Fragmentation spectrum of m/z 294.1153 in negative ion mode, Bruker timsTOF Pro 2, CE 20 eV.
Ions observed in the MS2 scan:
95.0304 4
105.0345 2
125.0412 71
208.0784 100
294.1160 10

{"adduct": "[M-H]-", "candidate_formulas": "C15H18FNO4 (+2.0 ppm), C13H18ClN5O (+8.8 ppm), C12H22FNO4S (-9.4 ppm); 26 CHNOPSFCl formulas within 10 ppm", "formula": "C15H18FNO4", "fragments": "208.0784 C11H11FNO2-, 125.0412 C7H6FO-, 95.0304 C6H4F-", "groups": "carboxylic acid, amide, methoxy, benzene ring, aryl fluoride", "smiles": "COc1cccc(C(=O)N(CC(C)C(=O)O)C2CC2)c1F", "name": "3-[N-cyclopropyl-1-(2-fluoro-3-methoxyphenyl)formamido]-2-methylpropanoic acid"}
